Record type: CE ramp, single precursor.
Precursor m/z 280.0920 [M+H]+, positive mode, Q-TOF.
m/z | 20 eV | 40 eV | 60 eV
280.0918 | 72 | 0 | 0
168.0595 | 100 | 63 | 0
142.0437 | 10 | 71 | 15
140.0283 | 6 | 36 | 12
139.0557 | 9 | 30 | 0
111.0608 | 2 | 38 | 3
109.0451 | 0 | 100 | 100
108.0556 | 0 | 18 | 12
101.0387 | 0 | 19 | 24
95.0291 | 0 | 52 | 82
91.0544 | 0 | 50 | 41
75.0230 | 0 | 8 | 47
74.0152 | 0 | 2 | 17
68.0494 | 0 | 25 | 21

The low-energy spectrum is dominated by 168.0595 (C7H10N3S+), the high-energy spectrum by 109.0451 (C7H6F+).
FRAGMENTS	168.0595 C7H10N3S+, 142.0437 C5H8N3S+, 140.0283 C5H6N3S+, 139.0557 C8H8FO+, 111.0608 C7H8F+, 109.0451 C7H6F+, 108.0556 C5H6N3+, 101.0387 C8H5+
FORMULA	C13H14FN3OS
SMILES	Fc1cccc(OCCSc2nnc(C3CC3)[nH]2)c1
